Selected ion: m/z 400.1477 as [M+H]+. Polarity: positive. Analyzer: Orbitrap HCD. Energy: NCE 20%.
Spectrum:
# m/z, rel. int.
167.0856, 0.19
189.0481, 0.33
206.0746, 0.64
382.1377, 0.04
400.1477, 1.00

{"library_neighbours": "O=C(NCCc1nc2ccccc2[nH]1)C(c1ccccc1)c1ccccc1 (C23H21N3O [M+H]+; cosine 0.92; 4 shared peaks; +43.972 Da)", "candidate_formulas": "C24H21N3OS (-0.3 ppm), C13H21ClF3N7O2 (+1.7 ppm), C14H22N7O5P (-4.0 ppm); 69 CHNOPSFCl formulas within 5 ppm", "formula": "C24H21N3OS", "precursor_ion": "C24H22N3OS+", "fragments": "382.1377 C24H20N3S+, 206.0746 C10H12N3S+, 189.0481 C10H9N2S+, 167.0856 C13H11+", "smiles": "n1ccccc1-c1nc(CCNC(=O)C(c2ccccc2)c2ccccc2)cs1"}
